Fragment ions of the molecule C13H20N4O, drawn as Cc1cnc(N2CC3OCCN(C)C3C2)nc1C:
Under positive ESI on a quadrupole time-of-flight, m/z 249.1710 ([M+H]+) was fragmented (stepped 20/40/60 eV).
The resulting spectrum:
Dominant | 136.0876,174.1032,249.1718
Intermediate | 93.0459,107.0610,148.0876,150.1032,162.1032
Ion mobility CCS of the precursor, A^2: 159.1
